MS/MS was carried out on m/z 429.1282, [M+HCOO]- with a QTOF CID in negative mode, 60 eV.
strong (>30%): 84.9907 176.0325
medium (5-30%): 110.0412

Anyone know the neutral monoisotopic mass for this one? 384.1297
Which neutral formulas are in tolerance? C19H23F2O4P (-0.5 ppm), C18H19F3N2O4 (+0.8 ppm), C16H30ClO4PS (+2.3 ppm); 134 CHNOPSFCl formulas within 10 ppm
State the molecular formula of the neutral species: C18H19F3N2O4
Identify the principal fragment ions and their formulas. 176.0325 C7H5F3NO-; 84.9907 CF3O-
Groups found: methoxy; urea; benzene ring; trifluoromethyl
SMILES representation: COc1ccc(CCNC(=O)Nc2ccc(OC(F)(F)F)cc2)cc1OC
